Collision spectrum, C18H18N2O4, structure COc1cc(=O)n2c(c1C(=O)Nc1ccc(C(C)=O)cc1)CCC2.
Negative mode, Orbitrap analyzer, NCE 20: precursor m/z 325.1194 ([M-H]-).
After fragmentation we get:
- dominant (30-100%): 325.119
- intermediate (5-30%): 41.998,94.029,134.061,160.040,282.113
- minor (0-5%): 164.071
